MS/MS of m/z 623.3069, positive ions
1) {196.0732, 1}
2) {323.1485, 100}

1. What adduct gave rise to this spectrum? [2M+Na]+
2. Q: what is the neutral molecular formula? C16H20N4O2
3. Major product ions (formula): 323.1485 C16H20N4NaO2+
4. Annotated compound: 4-(3-methoxypyrrolidine-1-carbonyl)-1-(2-phenylethyl)-1H-1,2,3-triazole
5. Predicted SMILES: COC1CCN(C(=O)c2cn(CCc3ccccc3)nn2)C1
6. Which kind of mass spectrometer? Bruker timsTOF Pro 2
7. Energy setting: 40 eV
8. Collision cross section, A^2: 260.2
